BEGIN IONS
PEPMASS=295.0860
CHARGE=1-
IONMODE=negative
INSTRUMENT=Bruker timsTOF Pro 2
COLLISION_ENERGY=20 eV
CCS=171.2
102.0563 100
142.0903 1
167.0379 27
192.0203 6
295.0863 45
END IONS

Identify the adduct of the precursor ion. [M-H]-
Calc. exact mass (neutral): 296.0928
Provide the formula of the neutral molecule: C14H17ClN2O3
Formula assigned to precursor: C14H16ClN2O3-
Key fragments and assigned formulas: 192.0203 C10H7ClNO-; 167.0379 C8H8ClN2-; 102.0563 C4H8NO2-
Connectivity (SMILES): CC(C)(O)C(=O)NC1CC(=O)N(c2ccccc2Cl)C1
